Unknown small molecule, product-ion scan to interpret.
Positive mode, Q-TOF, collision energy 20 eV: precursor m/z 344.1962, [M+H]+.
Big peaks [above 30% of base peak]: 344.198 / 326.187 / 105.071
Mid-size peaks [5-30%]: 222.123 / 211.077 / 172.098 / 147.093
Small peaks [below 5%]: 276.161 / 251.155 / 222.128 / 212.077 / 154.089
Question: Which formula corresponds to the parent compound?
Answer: C19H25N3O3
Question: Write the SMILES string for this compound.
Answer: c1ccc(C)cc1COCC(=O)NC1CC(Cn2cccn2)CC1O
